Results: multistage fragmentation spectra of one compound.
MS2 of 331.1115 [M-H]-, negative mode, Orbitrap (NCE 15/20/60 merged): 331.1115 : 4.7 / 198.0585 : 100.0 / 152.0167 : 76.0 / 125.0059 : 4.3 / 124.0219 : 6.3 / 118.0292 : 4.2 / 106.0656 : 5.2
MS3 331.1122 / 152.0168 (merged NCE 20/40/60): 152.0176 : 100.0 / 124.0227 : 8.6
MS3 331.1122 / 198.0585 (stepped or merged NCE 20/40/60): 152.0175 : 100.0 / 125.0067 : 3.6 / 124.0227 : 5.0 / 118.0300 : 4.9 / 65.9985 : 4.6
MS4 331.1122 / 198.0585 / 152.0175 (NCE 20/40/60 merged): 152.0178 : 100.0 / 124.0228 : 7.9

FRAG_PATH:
C17H19N2O3S-, minus C10H13NO2 gives C7H6NOS-
C17H19N2O3S-, minus C8H7NO gives C9H12NO2S-, minus C2H6O gives C7H6NOS-
Formula: C17H20N2O3S
Smiles: CCOC(=O)c1c(NC(=O)Nc2ccccc2C)sc(C)c1C
